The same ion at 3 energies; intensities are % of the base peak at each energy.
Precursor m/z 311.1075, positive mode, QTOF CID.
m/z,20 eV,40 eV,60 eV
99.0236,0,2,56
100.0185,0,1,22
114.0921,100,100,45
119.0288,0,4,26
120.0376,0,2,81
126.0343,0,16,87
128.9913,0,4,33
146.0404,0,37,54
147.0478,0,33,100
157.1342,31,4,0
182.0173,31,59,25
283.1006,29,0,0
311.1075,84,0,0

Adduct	[M+H]+
Fragments	128.9913 C6H3ClF+; 114.0921 C6H12NO+
Formula	C14H16ClFN4O
Smiles	OCC1CCCN1Cc1cn(-c2ccc(F)c(Cl)c2)nn1
Name	[(2S)-1-{[1-(3-chloro-4-fluorophenyl)-1H-1,2,3-triazol-4-yl]methyl}pyrrolidin-2-yl]methanol
